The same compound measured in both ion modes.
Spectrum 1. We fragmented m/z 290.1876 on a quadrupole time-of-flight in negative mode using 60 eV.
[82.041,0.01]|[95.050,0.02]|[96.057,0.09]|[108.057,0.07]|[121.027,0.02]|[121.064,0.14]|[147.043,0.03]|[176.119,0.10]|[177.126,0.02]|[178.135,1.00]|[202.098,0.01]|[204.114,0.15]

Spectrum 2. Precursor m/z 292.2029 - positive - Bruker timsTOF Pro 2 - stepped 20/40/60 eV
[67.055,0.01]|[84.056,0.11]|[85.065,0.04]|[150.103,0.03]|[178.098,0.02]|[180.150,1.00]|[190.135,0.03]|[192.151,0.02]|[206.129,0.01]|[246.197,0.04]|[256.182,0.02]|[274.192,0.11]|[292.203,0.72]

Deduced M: 291.1949 from 290.1876 as [M-H]-, 291.1956 from 292.2029 as [M+H]+.
formula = C16H25N3O2
fragments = from the [M-H]- precursor, 204.114 C11H14N3O-; 178.135 C10H16N3-; 176.119 C10H14N3-; 108.057 C5H6N3-; 96.057 C4H6N3-
smiles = C1CCCC(c2cc(NC(=O)C3CCOCC3)n[nH]2)CC1
